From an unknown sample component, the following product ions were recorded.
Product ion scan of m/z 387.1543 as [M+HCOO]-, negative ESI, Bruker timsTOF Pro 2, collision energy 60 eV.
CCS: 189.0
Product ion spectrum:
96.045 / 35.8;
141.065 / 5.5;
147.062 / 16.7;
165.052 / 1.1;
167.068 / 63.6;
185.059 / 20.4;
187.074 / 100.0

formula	C17H21F3N2O2
smiles	CC(C)(CNC(=O)C1CCC(=O)NC1)c1cccc(C(F)(F)F)c1
